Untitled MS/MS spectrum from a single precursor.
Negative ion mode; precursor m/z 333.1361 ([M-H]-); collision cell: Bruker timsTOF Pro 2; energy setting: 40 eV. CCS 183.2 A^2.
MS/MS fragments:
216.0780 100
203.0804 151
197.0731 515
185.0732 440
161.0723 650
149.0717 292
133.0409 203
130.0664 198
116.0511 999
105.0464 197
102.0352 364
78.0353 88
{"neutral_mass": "334.1430", "precursor_ion": "C19H17N4O2-", "fragments": "197.0731 C12H9N2O-; 185.0732 C11H9N2O-; 161.0723 C9H9N2O-; 116.0511 C8H6N-; 102.0352 C7H4N-", "formula": "C19H18N4O2", "rdbe": "13", "groups": "amide; lactam; nitrile; benzene ring; pyridine", "smiles": "N#Cc1cccc(CN2C(=O)CCC2C(=O)NCc2ccncc2)c1"}
